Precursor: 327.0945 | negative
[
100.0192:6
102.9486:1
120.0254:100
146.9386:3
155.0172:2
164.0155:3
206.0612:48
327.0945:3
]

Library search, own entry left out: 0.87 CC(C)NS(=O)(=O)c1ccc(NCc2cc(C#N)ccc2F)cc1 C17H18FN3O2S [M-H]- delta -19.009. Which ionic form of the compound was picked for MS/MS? [M-H]-. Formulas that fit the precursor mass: C21H13FN2O (+1.8 ppm), C19H18FO2P (-3.3 ppm), C11H20O11 (+3.7 ppm); 38 CHNOPSFCl formulas within 5 ppm. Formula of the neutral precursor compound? C21H13FN2O. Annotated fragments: 206.0612 C14H8NO-, 120.0254 C7H3FN-, 100.0192 C7H2N-. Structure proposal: N#Cc1ccc(C(=O)Nc2ccc3c(c2)Cc2ccccc2-3)c(F)c1. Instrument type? Orbitrap ID-X. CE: NCE 30%.
